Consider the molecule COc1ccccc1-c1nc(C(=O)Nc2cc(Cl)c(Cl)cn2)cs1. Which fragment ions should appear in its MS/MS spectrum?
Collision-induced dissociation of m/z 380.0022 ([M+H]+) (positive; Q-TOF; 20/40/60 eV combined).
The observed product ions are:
#m/z (Th)	I(rel)	assignment
91.055	50	C7H7+
103.056	32
137.004	26
146.062	69
163.021	23
190.033	103	C10H8NOS+
218.028	1000	C11H8NO2S+
379.997	62
CCS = 185.3
